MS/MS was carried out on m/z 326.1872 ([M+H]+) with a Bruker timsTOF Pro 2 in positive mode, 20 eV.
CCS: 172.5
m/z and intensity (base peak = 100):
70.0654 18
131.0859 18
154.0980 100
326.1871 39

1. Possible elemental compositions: C19H23N3O2 (+2.8 ppm), C18H28ClNO2 (-2.9 ppm), C13H25F2N3O4 (-4.3 ppm), C15H29ClFNO3 (-6.4 ppm); 27 CHNOPSFCl formulas within 10 ppm
2. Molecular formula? C19H23N3O2
3. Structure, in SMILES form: Cc1nc(C2CCCN2C(=O)CC2CCCc3ccccc32)no1
